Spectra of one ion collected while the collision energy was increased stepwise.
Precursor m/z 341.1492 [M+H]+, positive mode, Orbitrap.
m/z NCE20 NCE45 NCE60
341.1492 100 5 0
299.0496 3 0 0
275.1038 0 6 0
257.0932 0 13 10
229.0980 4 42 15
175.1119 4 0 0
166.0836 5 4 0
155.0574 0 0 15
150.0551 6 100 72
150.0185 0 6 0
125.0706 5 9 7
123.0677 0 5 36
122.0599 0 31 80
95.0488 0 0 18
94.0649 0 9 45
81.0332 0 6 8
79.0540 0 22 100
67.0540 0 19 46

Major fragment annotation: 257.0932 C14H13N2O3+; 229.0980 C13H13N2O2+; 150.0551 C8H8NO2+; 123.0677 C7H9NO+; 122.0599 C7H8NO+; 94.0649 C6H8N+; 67.0540 C5H7+. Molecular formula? C19H20N2O4. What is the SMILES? CCc1cc(C(=O)Nc2ccc3c(c2)OC2(CCCC2)O3)cc(=O)[nH]1.
